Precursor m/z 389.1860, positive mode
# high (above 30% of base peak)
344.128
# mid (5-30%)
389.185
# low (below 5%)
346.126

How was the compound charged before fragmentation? [M+H]+
Possible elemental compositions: C20H28F3O2P (+2.1 ppm), C19H25ClN6O (+2.3 ppm), C14H22F6N6 (-5.9 ppm), C21H34Cl2S (+7.5 ppm); 96 CHNOPSFCl formulas within 10 ppm
Which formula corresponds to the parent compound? C19H25ClN6O
State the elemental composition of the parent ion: C19H26ClN6O+
Losses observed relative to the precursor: C2H7N (dimethylamine or ethylamine) to 344.128
Key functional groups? lactam, tertiary amine, benzene ring, piperazine, pyrimidine, aryl chloride
Identify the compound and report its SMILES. CN1CCN(c2cc(NCC(c3ccc(Cl)cc3)N(C)C)ncn2)CC1=O
Instrument: Bruker timsTOF Pro 2
CE: 20 eV
Collision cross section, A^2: 202.5
